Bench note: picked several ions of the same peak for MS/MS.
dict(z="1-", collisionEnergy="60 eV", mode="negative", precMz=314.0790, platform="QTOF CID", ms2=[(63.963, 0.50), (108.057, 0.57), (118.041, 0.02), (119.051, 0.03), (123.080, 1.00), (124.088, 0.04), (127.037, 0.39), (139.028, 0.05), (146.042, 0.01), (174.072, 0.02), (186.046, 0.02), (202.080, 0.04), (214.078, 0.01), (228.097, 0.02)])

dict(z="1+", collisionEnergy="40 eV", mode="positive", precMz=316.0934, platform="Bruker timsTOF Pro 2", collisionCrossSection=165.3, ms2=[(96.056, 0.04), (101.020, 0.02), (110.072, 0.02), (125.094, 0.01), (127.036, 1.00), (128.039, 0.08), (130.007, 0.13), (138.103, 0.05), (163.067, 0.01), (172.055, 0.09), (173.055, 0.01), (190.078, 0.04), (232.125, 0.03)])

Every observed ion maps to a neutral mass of 315.0863 from 314.0790 as [M-H]-, 315.0861 from 316.0934 as [M+H]+.
FORMULA	C13H15F2N3O2S
FRAGMENTS	from the [M-H]- precursor, 127.037 C7H5F2-; 124.088 C6H10N3-; 108.057 C5H6N3-; 63.963 O2S-
SMILES	CC(C)c1cc(NS(=O)(=O)Cc2ccc(F)cc2F)[nH]n1
